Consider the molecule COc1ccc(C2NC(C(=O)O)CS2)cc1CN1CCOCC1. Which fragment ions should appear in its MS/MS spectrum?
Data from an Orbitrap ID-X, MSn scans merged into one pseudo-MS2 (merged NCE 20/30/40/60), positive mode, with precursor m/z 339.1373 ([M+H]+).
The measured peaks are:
m/z       rel_int   label
58.995    13        C2H3S+
86.006    29        C3H4NS+
91.054    15        C7H7+
130.065   13        C9H8N+
132.011   20        C4H6NO2S+
143.073   25        C10H9N+
144.081   14        C10H10N+
167.053   33        C9H11OS+
174.091   41        C11H12NO+
252.069   100       C12H14NO3S+
261.160   53        C15H21N2O2+
339.137   30        C16H23N2O4S+
